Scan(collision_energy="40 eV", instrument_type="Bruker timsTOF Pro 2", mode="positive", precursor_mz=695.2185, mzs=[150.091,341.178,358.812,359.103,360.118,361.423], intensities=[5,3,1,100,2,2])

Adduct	[2M+Na]+
Formula	C16H20N2O4S
Rdbe	8
Groups	carboxylic acid; amide; lactam; thioether; benzene ring
Smiles	CC(C)CN(CCC(=O)O)C(=O)c1ccc2c(c1)NC(=O)CS2
